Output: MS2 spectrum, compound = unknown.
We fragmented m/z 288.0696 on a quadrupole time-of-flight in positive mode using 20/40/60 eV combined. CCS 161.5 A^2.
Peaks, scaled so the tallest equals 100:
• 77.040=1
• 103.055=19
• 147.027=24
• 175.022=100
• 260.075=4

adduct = [M+H-NH3]+
precursor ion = C15H14NO3S+
formula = C15H16N2O3S
rdbe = 9
smiles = c1cc(C)cc2cc(C(=O)N3CCOCC3C(N)=O)sc12
name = 4-(5-methyl-1-benzothiophene-2-carbonyl)morpholine-3-carboxamide
